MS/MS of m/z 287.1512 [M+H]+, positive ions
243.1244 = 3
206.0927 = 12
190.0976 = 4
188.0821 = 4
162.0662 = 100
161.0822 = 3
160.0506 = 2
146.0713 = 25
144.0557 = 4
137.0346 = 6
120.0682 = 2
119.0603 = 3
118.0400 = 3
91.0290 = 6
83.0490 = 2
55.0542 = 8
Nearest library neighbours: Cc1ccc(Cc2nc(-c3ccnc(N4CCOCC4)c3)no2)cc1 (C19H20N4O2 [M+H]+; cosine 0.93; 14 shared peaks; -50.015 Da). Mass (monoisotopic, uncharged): 286.1430. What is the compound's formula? C15H18N4O2. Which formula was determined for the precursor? C15H19N4O2+. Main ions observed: 243.1244 C13H15N4O+, 188.0821 C10H10N3O+, 161.0822 C8H9N4+, 146.0713 C8H8N3+, 144.0557 C8H6N3+, 119.0603 C7H7N2+, 91.0290 C5H3N2+, 55.0542 C4H7+. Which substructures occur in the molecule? pyridine; morpholine. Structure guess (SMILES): CC1(c2nc(-c3ccnc(N4CCOCC4)c3)no2)CC1. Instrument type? Orbitrap ID-X. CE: NCE 60.
